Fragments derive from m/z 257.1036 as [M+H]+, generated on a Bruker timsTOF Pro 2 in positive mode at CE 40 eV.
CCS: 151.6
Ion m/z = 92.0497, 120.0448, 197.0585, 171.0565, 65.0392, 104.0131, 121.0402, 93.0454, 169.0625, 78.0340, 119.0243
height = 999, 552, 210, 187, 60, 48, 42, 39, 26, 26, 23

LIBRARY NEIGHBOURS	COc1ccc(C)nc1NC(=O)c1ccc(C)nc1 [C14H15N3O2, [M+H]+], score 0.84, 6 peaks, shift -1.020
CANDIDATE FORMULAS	C13H12N4O2 (+1.2 ppm), C7H18Cl2N6 (-2.6 ppm), C13H20OS2 (+3.0 ppm), C12H17ClN2O2 (-6.0 ppm), C8H18FN2O4P (-9.8 ppm); 19 CHNOPSFCl formulas within 10 ppm
FORMULA	C13H12N4O2
FRAGMENTS	121.0402 C6H5N2O+; 120.0448 C7H6NO+; 104.0131 C6H2NO+; 93.0454 C5H5N2+; 92.0497 C6H6N+
RDBE	10
SMILES	Cc1ncccc1C(=O)Nc1cccc(C(N)=O)n1
